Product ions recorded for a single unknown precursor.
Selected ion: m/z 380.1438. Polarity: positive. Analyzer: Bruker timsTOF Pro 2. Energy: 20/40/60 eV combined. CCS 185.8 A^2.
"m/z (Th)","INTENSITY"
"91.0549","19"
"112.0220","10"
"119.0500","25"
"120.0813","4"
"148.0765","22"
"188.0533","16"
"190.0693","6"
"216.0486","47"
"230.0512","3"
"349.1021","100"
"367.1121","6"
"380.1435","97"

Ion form [M+H]+; neutral M computed as 380.1438 - 1.0073 = 379.1365.
There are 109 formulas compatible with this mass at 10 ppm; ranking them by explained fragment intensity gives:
C21H21N3O2S +2.8 ppm, 98%
C15H20F3N3O5 +2.7 ppm, 94%
C13H17N9O5 +3.3 ppm, 94%
C15H27Cl2N5S +0.3 ppm, 89%
C13H29Cl2FN3O2P +1.8 ppm, 82%
Fragment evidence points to C21H21N3O2S; deviation +2.8 ppm, 13 rings plus double bonds.
With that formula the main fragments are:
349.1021 C20H17N2O2S+, loss of methylamine (CH5N)
216.0486 C12H10NOS+, loss of C9H12N2O
190.0693 C11H12NS+, loss of C10H10N2O2
188.0533 C11H10NS+, loss of C10H12N2O2
148.0765 C9H10NO+, loss of C12H12N2OS
120.0813 C8H10N+, loss of C13H12N2O2S
119.0500 C8H7O+, loss of C13H15N3OS
112.0220 C5H6NS+, loss of C16H16N2O2
91.0549 C7H7+, loss of C14H15N3O2S; benzyl/tropylium
Fragment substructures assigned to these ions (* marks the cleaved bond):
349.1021 *C(=O)c1cccc(CNC(=O)c2sc(Cc3ccccc3)nc2C)c1
216.0486 *C(=O)c1sc(Cc2ccccc2)nc1C
190.0693 *c1sc(Cc2ccccc2)nc1C
188.0533 *c1sc(Cc2ccccc2)nc1C
Pretty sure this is c1cc(CNC(=O)c2sc(Cc3ccccc3)nc2C)cc(C(=O)NC)c1 - formula checks out as C21H21N3O2S.
